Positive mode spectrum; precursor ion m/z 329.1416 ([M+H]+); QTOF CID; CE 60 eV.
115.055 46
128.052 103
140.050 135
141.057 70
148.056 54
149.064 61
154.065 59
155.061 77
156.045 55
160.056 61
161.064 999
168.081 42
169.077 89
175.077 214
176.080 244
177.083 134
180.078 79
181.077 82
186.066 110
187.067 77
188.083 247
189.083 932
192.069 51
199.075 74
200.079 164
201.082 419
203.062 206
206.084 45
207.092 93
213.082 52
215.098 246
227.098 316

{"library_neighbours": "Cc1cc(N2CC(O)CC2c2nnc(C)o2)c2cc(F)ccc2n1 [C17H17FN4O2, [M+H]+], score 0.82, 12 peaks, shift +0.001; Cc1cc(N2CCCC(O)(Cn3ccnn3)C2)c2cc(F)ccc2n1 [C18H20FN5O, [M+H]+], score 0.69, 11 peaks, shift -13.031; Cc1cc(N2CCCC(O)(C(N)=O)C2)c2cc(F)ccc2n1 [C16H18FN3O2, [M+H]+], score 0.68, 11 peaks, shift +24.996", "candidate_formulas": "C16H24O5S (-0.4 ppm), C17H17FN4O2 (+2.3 ppm), C12H17F5N4O (+6.3 ppm), C12H24O10 (-8.0 ppm), C10H22F2N6S2 (+8.5 ppm); 52 CHNOPSFCl formulas within 10 ppm", "formula": "C17H17FN4O2", "precursor_ion": "C17H18FN4O2+", "fragments": "201.082 C12H10FN2+; 189.083 C11H10FN2+; 161.064 C10H8FN+", "smiles": "c1(C)cc(N2CC(O)CC2c2nnc(C)o2)c2cccc(F)c2n1"}
